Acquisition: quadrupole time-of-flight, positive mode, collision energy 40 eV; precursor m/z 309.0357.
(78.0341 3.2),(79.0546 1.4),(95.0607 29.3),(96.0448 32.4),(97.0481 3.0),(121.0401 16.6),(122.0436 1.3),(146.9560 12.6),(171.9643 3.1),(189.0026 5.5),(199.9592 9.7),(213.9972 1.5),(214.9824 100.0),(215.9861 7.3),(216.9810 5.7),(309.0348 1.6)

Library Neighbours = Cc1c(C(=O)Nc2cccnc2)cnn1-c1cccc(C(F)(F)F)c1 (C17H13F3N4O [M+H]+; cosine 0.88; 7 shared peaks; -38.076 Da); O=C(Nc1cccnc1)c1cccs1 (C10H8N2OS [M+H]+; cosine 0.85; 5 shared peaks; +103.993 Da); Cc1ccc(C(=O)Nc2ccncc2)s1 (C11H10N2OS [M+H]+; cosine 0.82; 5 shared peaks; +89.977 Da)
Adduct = [M+H]+
Formula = C12H13BrN4O
Fragments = 214.9824 C7H8BrN2O+, 199.9592 C6H5BrN2O+, 146.9560 C3H4BrN2+, 121.0401 C6H5N2O+, 95.0607 C5H7N2+
Smiles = CC(C)c1n[nH]c(C(=O)Nc2ccncc2)c1Br
